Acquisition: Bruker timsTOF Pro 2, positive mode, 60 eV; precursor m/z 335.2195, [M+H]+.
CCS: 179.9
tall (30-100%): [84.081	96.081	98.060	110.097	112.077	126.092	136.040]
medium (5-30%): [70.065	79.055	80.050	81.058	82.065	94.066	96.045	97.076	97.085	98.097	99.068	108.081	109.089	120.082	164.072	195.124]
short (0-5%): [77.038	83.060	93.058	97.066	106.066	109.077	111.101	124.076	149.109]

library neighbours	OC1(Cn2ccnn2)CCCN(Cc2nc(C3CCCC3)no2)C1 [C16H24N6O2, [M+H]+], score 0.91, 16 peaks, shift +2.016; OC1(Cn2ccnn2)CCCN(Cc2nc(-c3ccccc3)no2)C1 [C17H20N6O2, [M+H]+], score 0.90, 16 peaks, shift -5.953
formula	C16H26N6O2
diagnostic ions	84.081 = tetrahydropyridinium (piperidine type)
smiles	CC(C)CCc1noc(CN2CCCC(O)(Cn3ccnn3)C2)n1
